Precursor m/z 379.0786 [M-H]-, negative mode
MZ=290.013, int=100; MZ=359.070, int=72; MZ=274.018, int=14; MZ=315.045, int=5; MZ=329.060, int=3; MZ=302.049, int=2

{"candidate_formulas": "C18H13FN6OS (+0.8 ppm), C9H22ClFN6O3S2 (-2.3 ppm), C12H20F3O8P (+2.9 ppm); 85 CHNOPSFCl formulas within 5 ppm", "formula": "C18H13FN6OS", "fragments": "315.045 C16H7N6S-, 274.018 C14H4N5S-", "class": "Thiophenes / Aminothiophenes", "groups": "nitrile, benzene ring, morpholine, thiophene, aryl fluoride", "smiles": "N#Cc1ccc(-c2c(-c3ncn[nH]3)sc(N3CCOCC3)c2C#N)c(F)c1", "instrument": "Orbitrap ID-X", "collision_energy": "NCE 15"}
